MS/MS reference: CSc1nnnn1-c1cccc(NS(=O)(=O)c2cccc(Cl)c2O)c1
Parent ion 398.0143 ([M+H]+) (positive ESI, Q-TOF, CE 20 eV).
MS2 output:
133.0639 10
134.0714 5
145.0632 2
148.0512 3
165.0455 11
178.0436 100
180.0585 9
208.0653 17 C8H10N5S+
259.0507 10
297.0098 2
323.0128 5
354.9978 26
398.0143 21 C14H13ClN5O3S2+
